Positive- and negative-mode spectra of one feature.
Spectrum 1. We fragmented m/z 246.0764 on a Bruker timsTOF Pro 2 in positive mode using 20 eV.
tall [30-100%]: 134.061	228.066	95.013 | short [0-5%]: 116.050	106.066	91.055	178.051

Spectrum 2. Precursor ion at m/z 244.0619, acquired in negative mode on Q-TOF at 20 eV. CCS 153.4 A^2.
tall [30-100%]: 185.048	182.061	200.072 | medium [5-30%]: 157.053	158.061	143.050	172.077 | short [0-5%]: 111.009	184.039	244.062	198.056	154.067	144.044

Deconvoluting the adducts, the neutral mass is 245.0691 from 246.0764 as [M+H]+; 245.0692 from 244.0619 as [M-H]-.
{"formula": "C13H11NO4", "fragments": "from the [M+H]+ precursor, 228.066 C13H10NO3+, 134.061 C8H8NO+, 116.050 C8H6N+, 106.066 C7H8N+, 95.013 C5H3O2+", "smiles": "CN(C(=O)c1ccco1)c1ccccc1C(=O)O", "name": "2-(N-methylfuran-2-amido)benzoic acid"}
